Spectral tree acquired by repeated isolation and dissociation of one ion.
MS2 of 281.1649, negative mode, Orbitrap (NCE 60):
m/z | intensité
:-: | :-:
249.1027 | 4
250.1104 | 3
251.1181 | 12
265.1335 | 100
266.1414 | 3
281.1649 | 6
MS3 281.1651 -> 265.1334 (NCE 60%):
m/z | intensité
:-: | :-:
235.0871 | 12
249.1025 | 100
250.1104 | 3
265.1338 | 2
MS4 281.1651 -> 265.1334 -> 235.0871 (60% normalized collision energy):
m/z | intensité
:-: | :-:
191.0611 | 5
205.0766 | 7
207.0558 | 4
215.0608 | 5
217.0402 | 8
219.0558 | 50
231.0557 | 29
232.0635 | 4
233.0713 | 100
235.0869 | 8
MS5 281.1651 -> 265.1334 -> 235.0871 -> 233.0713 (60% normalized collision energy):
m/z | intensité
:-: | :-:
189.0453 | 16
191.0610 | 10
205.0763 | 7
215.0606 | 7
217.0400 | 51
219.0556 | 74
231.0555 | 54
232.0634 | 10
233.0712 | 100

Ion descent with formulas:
C18H21N2O- -(CH4)-> C17H17N2O- -(C2H6)-> C15H11N2O- -(H2)-> C15H9N2O-
What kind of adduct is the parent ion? [M-H]-. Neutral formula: C18H22N2O. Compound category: Benzene and substituted derivatives / Phenylpropanes. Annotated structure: CC(C)(C)c1cc(C=C(C#N)C#N)cc(C(C)(C)C)c1O. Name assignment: Malonoben.
